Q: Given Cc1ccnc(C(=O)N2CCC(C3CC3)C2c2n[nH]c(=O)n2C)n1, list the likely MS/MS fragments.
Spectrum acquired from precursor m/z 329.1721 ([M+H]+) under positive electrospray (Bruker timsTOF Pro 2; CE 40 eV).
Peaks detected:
93.0451=100 C5H5N2+
112.0509=31 C4H6N3O+
121.0394=24 C6H5N2O+
138.0660=18 C6H8N3O+
150.0667=34 C7H8N3O+
151.0753=21
180.1130=26 C9H14N3O+
192.1143=41 C10H14N3O+
CCS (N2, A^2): 178.8
